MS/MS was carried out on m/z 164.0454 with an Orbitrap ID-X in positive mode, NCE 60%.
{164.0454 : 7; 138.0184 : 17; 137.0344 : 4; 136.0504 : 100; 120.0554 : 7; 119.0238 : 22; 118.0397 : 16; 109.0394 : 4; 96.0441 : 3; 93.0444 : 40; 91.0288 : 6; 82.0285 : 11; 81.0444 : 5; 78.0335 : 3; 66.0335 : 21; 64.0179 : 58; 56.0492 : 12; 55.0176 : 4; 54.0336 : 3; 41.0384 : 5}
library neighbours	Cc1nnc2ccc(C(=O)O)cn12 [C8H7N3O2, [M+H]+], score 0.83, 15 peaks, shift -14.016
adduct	[M+H]+
formula	C7H5N3O2
fragments	136.0504 C6H6N3O+; 120.0554 C6H6N3+; 118.0397 C6H4N3+
name	[1,2,4]triazolo[4,3-a]pyridine-6-carboxylic acid
smiles	O=C(O)c1ccc2nncn2c1
